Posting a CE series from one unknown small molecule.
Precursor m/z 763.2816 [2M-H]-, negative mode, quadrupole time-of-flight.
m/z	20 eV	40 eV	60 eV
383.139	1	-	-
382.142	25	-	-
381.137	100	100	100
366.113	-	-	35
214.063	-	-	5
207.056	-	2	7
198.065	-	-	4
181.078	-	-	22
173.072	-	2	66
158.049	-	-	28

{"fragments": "181.078 C9H10FN2O-", "formula": "C20H19FN4O3", "smiles": "C(CNC(=O)c1ccc(F)cc1)NC(=O)c1c[nH]nc1-c1ccc(OC)cc1"}
